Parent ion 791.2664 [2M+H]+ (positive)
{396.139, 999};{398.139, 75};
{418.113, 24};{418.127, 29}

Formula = C21H21N3O3S
Rdbe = 13
Name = N-ethyl-N-(2-oxo-1-phenylpyrrolidin-3-yl)isoquinoline-5-sulfonamide
Smiles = CCN(C1CCN(c2ccccc2)C1=O)S(=O)(=O)c1cccc2cnccc12
Instrument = Bruker timsTOF Pro 2
Collision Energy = 40 eV
Ccs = 271.1
